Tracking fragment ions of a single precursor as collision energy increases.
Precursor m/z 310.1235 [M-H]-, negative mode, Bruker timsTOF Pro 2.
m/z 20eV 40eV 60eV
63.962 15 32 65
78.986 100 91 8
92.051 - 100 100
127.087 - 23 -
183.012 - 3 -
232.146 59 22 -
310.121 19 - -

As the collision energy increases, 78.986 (CH3O2S-) gives way to 92.051 (C6H6N-) as the dominant ion.
Key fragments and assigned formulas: 232.146 C13H18N3O-, 127.087 C6H11N2O-, 92.051 C6H6N-, 78.986 CH3O2S-, 63.962 O2S-. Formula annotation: C14H21N3O3S. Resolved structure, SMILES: CS(=O)(=O)N1CCCCC1C(=O)NCCc1cccnc1. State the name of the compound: 1-methanesulfonyl-N-[2-(pyridin-3-yl)ethyl]piperidine-2-carboxamide.
